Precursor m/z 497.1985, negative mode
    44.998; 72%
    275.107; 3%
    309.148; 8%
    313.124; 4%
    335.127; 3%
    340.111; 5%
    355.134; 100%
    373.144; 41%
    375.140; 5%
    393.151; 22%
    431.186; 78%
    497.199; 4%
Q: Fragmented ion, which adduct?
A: [M+HCOO]-
Q: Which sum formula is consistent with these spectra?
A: C24H30F2O6
Q: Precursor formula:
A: C25H31F2O8-
Q: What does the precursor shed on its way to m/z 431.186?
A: CH3FO2
Q: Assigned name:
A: Fluocinolone acetonide
Q: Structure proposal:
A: CC1(C)OC2CC3C4CC(F)C5=CC(=O)C=CC5(C)C4(F)C(O)CC3(C)C2(C(=O)CO)O1
Q: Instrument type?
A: Orbitrap ID-X
Q: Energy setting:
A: 30% (normalized)
